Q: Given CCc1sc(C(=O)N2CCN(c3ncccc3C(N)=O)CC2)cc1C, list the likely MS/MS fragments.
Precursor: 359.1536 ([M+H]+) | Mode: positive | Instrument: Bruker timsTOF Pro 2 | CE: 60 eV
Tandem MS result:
mz_values = np.array([81.0708, 91.0554, 97.0119, 110.0194, 125.0430, 138.0145, 153.0378])
intensity_values = np.array([3, 17, 5, 25, 6, 23, 100])
ann = ["", "", "C5H5S+", "C6H6S+", "C7H9S+", "", "C8H9OS+"]
Collision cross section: 191.7
